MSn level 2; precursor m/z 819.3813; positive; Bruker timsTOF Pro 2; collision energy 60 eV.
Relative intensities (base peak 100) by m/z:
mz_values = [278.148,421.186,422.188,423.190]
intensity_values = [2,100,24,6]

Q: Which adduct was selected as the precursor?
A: [2M+Na]+
Q: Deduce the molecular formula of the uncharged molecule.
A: C21H26N4O4
Q: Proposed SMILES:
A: O=C(NCC(=O)N1CCCCC1C(=O)N1CCOCC1)c1cc2ccccc2[nH]1
